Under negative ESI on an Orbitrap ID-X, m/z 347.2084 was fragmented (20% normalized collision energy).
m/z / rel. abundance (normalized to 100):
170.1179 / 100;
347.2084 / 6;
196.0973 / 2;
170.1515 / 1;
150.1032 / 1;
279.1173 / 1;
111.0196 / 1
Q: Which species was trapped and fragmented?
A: [M-H]-
Q: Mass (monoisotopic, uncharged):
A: 348.2161
Q: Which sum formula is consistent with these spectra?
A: C18H28N4O3
Q: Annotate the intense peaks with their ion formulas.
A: 170.1179 C9H16NO2-
Q: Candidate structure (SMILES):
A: Cc1ccc(NC(=O)NC(C)C2CC(C(=O)O)C2(C)C)c(N(C)C)n1
